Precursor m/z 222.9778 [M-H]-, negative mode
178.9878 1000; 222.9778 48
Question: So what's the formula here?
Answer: C8H4ClF3O2
Question: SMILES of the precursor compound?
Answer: O=C(O)c1ccc(Cl)cc1C(F)(F)F
Question: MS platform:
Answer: Orbitrap ID-X
Question: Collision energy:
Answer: NCE 20
